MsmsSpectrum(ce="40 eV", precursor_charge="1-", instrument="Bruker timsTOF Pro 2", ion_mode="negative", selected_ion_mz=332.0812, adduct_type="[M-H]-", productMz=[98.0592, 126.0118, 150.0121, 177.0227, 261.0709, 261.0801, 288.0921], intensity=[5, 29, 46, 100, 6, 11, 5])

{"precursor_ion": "C16H15ClN3O3-", "fragments": "288.0921 C15H15ClN3O-, 177.0227 C9H6ClN2-, 98.0592 C5H8NO-", "formula": "C16H16ClN3O3", "groups": "carboxylic acid; amide; benzene ring; pyrrolidine; pyrazole; aryl chloride", "smiles": "CC1(C(=O)O)CCN(C(=O)c2cnn(-c3ccc(Cl)cc3)c2)C1"}
